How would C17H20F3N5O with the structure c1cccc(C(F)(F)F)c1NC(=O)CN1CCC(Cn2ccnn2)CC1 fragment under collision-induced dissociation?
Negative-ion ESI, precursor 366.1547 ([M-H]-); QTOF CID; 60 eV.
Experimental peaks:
mz 200.033 intens 100 "C9H5F3NO-";
mz 180.026 intens 52 "C9H4F2NO-";
mz 160.038 intens 25 "C7H5F3N-";
mz 132.045 intens 10 "C8H6NO-";
mz 160.024 intens 9;
mz 156.033 intens 6;
mz 217.058 intens 4;
mz 68.026 intens 4 "C2H2N3-";
mz 120.024 intens 3 "C7H3FN-";
mz 229.060 intens 3 "C10H8F3N2O-";
mz 140.035 intens 2
CCS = 181.7
